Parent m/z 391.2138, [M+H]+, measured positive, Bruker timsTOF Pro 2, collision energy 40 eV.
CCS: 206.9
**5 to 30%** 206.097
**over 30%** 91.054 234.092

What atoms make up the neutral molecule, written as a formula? C23H26N4O2. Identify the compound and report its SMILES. CNC(=O)CN1CCN(C(=O)c2cn(Cc3ccccc3)c3ccccc23)CC1. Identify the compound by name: 2-[4-(1-benzyl-1H-indole-3-carbonyl)piperazin-1-yl]-N-methylacetamide.
